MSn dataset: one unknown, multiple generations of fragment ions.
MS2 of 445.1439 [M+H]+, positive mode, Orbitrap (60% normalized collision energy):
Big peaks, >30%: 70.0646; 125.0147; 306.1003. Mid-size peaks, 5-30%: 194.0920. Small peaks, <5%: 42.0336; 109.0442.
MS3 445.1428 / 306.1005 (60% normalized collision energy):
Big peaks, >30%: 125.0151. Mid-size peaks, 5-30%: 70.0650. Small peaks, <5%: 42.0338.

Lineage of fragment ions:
C22H23ClFN4O3+, minus C7H6FNO gives C15H17ClN3O2+
FORMULA	C22H22ClFN4O3
SMILES	O=C(CN1CCC2(CC1)NC(=O)N(Cc1ccc(Cl)cc1)C2=O)Nc1ccccc1F
